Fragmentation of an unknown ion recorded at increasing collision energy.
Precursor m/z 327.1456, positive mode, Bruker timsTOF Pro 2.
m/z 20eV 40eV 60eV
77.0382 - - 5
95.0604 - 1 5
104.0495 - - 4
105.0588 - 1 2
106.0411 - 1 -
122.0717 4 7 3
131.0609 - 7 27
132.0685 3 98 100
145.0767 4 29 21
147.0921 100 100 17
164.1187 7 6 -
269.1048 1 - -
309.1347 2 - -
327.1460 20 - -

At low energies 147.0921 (C9H11N2+) dominates the spectrum; 132.0685 (C8H8N2+) does so at high energies.
1. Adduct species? [M+H]+
2. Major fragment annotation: 147.0921 C9H11N2+, 145.0767 C9H9N2+, 132.0685 C8H8N2+, 131.0609 C8H7N2+
3. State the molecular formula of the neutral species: C17H18N4O3
4. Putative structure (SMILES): Cc1ccnc(C(NC(=O)Cc2ccc([N+](=O)[O-])cc2)C2CC2)n1
